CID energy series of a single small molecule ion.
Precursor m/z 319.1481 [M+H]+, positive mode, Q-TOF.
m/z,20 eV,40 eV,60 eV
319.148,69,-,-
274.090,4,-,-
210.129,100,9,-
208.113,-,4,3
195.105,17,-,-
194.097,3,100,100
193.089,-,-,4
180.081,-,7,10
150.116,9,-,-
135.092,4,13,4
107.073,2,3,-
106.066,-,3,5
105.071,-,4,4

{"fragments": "135.092 C8H11N2+", "formula": "C17H22N2O2S", "smiles": "S(=O)(=O)(Nc1ccccc1CN(C)C)c1ccc(C)cc1C", "name": "N-{2-[(dimethylamino)methyl]phenyl}-2,4-dimethylbenzene-1-sulfonamide"}
